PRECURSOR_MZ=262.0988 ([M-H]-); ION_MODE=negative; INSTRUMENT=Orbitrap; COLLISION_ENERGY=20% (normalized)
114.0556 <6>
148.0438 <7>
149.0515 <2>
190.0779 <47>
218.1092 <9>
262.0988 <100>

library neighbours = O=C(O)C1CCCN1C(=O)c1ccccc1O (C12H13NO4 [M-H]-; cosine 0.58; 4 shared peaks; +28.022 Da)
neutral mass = 263.1070
formula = C13H14FN3O2
smiles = n1c(CN2CCCC2C(=O)O)[nH]c2cccc(F)c12
